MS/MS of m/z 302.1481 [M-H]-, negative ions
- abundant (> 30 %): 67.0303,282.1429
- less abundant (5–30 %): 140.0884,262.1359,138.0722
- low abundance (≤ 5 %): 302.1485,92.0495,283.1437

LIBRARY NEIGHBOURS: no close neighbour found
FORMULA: C14H20F3N3O
SMILES: C1CCC(NC(=O)CCn2cccn2)C(CC(F)(F)F)C1
INSTRUMENT: Bruker timsTOF Pro 2
COLLISION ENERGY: stepped 20/40/60 eV
